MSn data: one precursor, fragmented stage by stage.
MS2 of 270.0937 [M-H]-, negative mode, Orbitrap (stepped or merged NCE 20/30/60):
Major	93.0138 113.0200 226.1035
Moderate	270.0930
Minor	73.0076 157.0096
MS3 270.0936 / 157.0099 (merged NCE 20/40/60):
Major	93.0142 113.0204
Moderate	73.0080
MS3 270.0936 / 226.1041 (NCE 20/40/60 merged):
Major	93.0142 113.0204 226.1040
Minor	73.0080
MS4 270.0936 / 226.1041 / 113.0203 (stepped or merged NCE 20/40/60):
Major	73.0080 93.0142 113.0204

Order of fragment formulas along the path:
C13H14F2NO3-, minus CO2 gives C12H14F2NO-, minus C6H11NO gives C6H3F2-
formula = C13H15F2NO3
smiles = CC(C)CC(NC(=O)c1ccc(F)c(F)c1)C(=O)O
name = 2-[(3,4-DIFLUOROPHENYL)FORMAMIDO]-4-METHYLPENTANOIC ACID
